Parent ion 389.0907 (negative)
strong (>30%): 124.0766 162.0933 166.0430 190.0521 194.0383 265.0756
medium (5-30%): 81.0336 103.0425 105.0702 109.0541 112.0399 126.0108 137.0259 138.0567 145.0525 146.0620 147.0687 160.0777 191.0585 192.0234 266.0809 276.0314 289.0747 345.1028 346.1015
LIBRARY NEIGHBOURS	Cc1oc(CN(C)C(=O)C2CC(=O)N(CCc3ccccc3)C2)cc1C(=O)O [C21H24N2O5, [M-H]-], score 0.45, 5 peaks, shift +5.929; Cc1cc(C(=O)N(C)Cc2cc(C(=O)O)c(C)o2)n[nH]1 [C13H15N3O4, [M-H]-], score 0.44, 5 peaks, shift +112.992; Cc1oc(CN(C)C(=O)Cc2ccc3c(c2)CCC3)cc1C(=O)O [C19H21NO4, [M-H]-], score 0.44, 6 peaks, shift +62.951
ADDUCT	[M-H]-
NEUTRAL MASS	390.0982
FORMULA	C19H19ClN2O5
FRAGMENTS	265.0756 C13H14ClN2O2-; 194.0383 C10H9ClNO-; 124.0766 C7H10NO-
SMILES	Cc1oc(CN(C)C(=O)C2CCN(c3ccc(Cl)cc3)C2=O)cc1C(=O)O
INSTRUMENT	Bruker timsTOF Pro 2
COLLISION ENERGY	40 eV
CCS	204.6
